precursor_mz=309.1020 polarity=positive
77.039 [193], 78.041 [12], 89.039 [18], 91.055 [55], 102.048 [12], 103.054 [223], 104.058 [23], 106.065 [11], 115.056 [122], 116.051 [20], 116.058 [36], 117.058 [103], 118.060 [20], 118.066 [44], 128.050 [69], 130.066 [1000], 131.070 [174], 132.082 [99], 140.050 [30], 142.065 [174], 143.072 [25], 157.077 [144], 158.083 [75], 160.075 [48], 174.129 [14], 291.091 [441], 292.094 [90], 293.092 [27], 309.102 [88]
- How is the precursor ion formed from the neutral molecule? [M+H]+
- Mass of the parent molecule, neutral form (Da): 308.0943
- What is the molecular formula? C13H16N4O3S
- Precursor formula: C13H17N4O3S+
- In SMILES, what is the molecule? O=S(=O)(NCc1cn(-c2ccccc2CO)nn1)C1CC1
- Name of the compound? N-({1-[2-(hydroxymethyl)phenyl]-1H-1,2,3-triazol-4-yl}methyl)cyclopropanesulfonamide
- Instrument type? Bruker timsTOF Pro 2
- Which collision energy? stepped 20/40/60 eV
- CCS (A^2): 169.1
